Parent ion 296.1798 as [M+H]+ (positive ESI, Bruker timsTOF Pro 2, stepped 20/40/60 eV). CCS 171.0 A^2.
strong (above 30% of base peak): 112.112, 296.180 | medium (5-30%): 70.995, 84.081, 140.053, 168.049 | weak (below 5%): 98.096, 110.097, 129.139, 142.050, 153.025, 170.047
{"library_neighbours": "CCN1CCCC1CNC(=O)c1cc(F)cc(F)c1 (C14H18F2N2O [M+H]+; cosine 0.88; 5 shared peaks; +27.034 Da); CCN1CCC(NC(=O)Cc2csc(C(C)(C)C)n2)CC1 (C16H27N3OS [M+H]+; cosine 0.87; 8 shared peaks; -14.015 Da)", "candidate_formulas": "C12H26FN3O2S (-1.5 ppm), C15H25N3OS (+2.3 ppm), C8H22FN9S (+7.6 ppm); 16 CHNOPSFCl formulas within 10 ppm", "formula": "C15H25N3OS", "precursor_ion": "C15H26N3OS+", "fragments": "168.049 C8H10NOS+; 140.053 C7H10NS+; 129.139 C7H17N2+; 112.112 C7H14N+; 84.081 C5H10N+", "smiles": "CCN1CCCC1CNC(=O)Cc1csc(C(C)C)n1", "name": "N-[(1-ethylpyrrolidin-2-yl)methyl]-2-[2-(propan-2-yl)-1,3-thiazol-4-yl]acetamide"}
